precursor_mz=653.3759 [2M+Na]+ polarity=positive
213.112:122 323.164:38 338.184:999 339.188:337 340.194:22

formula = C18H25N3O2
fragments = 338.184 C18H25N3NaO2+
groups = amide; benzene ring; pyrazole
smiles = CCc1ccc(C(C)NC(=O)COc2c(C)nn(C)c2C)cc1
instrument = Bruker timsTOF Pro 2
collision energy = 40 eV
ccs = 264.4
